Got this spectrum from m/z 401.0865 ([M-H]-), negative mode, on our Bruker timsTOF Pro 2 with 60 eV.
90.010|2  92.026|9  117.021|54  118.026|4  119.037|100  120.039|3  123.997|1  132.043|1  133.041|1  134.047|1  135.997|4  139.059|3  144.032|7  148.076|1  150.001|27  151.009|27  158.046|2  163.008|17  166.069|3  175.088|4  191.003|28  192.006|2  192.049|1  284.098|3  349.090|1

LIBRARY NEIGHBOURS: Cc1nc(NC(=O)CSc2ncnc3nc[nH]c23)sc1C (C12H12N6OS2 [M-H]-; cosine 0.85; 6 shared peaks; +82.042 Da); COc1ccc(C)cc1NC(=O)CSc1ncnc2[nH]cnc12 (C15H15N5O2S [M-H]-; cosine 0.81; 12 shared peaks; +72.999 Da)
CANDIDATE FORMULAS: C13H21ClF2N4O4S (-0.6 ppm), C17H18N6O2S2 (+1.3 ppm), C13H24ClFN4O3S2 (-6.1 ppm); 220 CHNOPSFCl formulas within 10 ppm
FORMULA: C17H18N6O2S2
FRAGMENTS: 191.003 C7H3N4OS-, 151.009 C5H3N4S-, 150.001 C7H4NOS-, 119.037 C5H3N4-, 117.021 C5HN4-
RDBE: 12
SMILES: c1nc(SCC(=O)Nc2sc3c(c2C(N)=O)CCC(C)C3)c2nc[nH]c2n1
